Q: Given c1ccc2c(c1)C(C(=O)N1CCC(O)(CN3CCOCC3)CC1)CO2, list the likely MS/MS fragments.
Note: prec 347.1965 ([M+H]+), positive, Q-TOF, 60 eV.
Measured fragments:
m/z = 91.054 119.050 96.081 98.097 79.054 81.057 68.049 80.049 94.065 77.038
Intensity = 100 34 26 5 4 4 3 3 2 2
annotation = [C7H7+] [C8H7O+] [C6H10N+] [C6H12N+] [C6H7+] [C5H7N+] [C4H6N+] [C5H6N+] [C6H8N+] [C6H5+]
